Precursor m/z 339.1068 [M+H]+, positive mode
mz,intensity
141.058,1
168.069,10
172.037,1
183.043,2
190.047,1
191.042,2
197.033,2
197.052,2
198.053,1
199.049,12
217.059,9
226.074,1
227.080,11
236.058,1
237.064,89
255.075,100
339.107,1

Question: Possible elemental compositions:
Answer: C10H19N4O7P (+1.1 ppm), C15H13F3N4O2 (+1.4 ppm), C13H10N10O2 (+2.1 ppm), C11H19ClF4N2O3 (-7.4 ppm), C9H18ClF3N4O4 (+7.9 ppm); 88 CHNOPSFCl formulas within 10 ppm
Question: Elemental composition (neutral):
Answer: C15H13F3N4O2
Question: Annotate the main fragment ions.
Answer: 255.075 C12H10F3N2O+, 237.064 C12H8F3N2+, 227.080 C11H10F3N2+, 199.049 C9H6F3N2+
Question: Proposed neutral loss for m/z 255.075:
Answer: C3H4N2O
Question: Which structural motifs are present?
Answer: alcohol; aniline nitrogen; nitrile; benzene ring; pyrrolidine; trifluoromethyl
Question: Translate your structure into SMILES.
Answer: Cc1nnc(C2CC(O)CN2c2ccc(C(F)(F)F)cc2C#N)o1
Question: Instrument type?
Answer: Bruker timsTOF Pro 2
Question: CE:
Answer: stepped 20/40/60 eV
Question: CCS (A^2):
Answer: 239.7
